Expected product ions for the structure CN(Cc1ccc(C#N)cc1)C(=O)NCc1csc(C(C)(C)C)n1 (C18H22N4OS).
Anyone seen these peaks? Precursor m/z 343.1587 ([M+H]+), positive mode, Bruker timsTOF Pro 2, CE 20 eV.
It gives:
#1 147.0925[0.03]
#2 154.0694[0.25]
#3 197.0750[1.00]
#4 343.1598[0.27]
